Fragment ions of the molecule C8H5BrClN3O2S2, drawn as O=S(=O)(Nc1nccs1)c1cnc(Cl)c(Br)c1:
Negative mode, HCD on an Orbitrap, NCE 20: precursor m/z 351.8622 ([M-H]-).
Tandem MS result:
1) 78.9181 / 0.09 <Br->
2) 189.9051 / 0.08 <C5H2BrClN->
3) 207.9724 / 0.08
4) 253.8665 / 0.89 <C5H2BrClNO2S->
5) 253.9124 / 0.05
6) 260.8874 / 0.17
7) 287.8982 / 0.64
8) 351.8597 / 1.00 <C8H4BrClN3O2S2->
